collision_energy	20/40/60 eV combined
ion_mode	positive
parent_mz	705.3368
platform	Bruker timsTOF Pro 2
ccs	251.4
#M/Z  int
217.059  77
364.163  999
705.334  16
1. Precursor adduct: [2M+Na]+
2. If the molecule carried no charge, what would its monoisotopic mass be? 341.1739
3. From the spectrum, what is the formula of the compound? C19H23N3O3
4. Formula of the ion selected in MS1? C38H46N6NaO6+
5. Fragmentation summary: 364.163 C19H23N3NaO3+; 217.059 C9H10N2NaO3+
6. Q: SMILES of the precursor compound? COCCn1cc(NC(=O)NC2(C)Cc3ccccc3C2)ccc1=O
